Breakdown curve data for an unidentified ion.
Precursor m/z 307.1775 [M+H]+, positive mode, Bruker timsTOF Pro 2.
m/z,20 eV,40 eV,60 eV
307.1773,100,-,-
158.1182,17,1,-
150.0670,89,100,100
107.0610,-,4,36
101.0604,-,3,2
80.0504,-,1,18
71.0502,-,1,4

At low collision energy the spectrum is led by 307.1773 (C15H23N4O3+); at high energy, 150.0670 (C7H8N3O+) takes over.
1. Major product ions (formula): 158.1182 C8H16NO2+, 150.0670 C7H8N3O+, 107.0610 C6H7N2+, 80.0504 C5H6N+
2. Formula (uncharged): C15H22N4O3
3. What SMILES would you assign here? C(=O)(Nc1cc(C)c(C)nn1)N1CC(C)OC2(CCOC2)C1
